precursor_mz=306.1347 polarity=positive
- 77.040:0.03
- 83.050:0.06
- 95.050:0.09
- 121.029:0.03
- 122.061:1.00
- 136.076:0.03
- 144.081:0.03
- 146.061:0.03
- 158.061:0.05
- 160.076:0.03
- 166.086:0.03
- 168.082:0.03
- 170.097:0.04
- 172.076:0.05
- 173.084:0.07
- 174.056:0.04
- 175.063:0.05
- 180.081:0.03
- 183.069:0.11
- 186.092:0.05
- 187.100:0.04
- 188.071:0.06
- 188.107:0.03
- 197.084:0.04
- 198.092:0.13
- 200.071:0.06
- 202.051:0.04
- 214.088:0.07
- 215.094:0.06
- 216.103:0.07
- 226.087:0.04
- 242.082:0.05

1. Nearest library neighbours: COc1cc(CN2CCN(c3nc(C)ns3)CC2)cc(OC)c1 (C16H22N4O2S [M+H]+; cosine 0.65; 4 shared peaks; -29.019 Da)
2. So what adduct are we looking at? [M+H]+
3. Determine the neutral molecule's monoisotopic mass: 305.1263
4. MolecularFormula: C16H19NO5
5. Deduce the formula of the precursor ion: C16H20NO5+
6. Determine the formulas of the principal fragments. 216.103 C13H14NO2+, 214.088 C13H12NO2+, 198.092 C13H12NO+, 183.069 C12H9NO+, 173.084 C11H11NO+, 122.061 C7H8NO+, 95.050 C6H7O+, 83.050 C5H7O+
7. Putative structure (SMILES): Cc1cc(NC(=O)C23CC(C(=O)O)(C2)C3)ccc1OCCO
8. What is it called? 3-{[4-(2-hydroxyethoxy)-3-methylphenyl]carbamoyl}bicyclo[1.1.1]pentane-1-carboxylic acid
9. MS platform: Bruker timsTOF Pro 2
10. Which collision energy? 40 eV
